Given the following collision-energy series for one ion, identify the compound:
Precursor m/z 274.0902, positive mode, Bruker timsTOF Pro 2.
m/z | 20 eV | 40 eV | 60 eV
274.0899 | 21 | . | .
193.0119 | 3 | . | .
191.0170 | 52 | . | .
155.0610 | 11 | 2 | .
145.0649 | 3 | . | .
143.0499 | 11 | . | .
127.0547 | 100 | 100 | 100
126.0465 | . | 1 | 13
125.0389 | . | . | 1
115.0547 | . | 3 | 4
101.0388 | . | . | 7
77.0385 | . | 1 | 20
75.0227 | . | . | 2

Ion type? [M+H-H2O]+
For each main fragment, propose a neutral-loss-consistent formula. 191.0170 C10H7O2S+; 127.0547 C10H7+; 126.0465 C10H6+; 77.0385 C6H5+
What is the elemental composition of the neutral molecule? C15H17NO3S
Give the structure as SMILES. c1ccc(S(=O)(=O)NCC2(O)CCC2)c2ccccc12
